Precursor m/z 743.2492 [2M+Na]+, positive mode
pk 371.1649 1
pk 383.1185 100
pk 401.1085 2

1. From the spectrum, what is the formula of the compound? C19H18F2N2O3
2. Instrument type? Bruker timsTOF Pro 2
3. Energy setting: 40 eV
4. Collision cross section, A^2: 254.6
